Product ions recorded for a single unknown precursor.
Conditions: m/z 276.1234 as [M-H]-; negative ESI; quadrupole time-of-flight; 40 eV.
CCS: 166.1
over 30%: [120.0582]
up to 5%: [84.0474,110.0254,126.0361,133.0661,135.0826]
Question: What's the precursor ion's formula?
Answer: C15H18NO4-
Question: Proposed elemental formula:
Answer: C15H19NO4
Question: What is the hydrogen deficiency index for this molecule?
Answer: 7
Question: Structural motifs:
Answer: carboxylic acid, amide, methoxy, benzene ring
Question: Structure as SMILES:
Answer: COc1ccc(C)cc1CCNC(=O)C1CC1C(=O)O
